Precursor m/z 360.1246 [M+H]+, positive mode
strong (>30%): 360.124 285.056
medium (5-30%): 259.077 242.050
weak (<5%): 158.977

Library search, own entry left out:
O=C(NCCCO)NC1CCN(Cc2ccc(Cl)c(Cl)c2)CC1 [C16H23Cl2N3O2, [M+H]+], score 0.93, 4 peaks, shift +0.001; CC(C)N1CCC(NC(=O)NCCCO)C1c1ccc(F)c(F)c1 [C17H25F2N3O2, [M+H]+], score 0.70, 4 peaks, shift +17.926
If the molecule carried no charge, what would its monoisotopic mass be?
359.1167
State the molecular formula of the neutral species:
C16H23Cl2N3O2
Annotated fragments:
285.056 C13H15Cl2N2O+; 259.077 C12H17Cl2N2+; 242.050 C12H14Cl2N+
Calc. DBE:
6
Structure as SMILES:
CC(CO)NC(=O)NC1CCN(Cc2cc(Cl)cc(Cl)c2)CC1
Instrument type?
Bruker timsTOF Pro 2
Which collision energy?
20 eV
Collision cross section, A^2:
185.6
